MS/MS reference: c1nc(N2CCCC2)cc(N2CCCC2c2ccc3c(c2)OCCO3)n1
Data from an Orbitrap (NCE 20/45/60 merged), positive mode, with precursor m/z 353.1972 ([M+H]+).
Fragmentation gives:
105.070 (3, C8H9+), 115.054 (4, C9H7+), 117.070 (15, C9H9+), 133.064 (6, C9H9O+), 145.064 (7, C10H9O+), 149.059 (5, C9H9O2+), 149.082 (5, C7H9N4+), 149.095 (7, C8H11N3+), 150.090 (6, C7H10N4+), 165.113 (7, C8H13N4+), 174.067 (15), 177.113 (12, C9H13N4+), 178.121 (6, C9H14N4+), 189.091 (39, C12H13O2+), 217.145 (24, C12H17N4+), 353.197 (100, C20H25N4O2+)
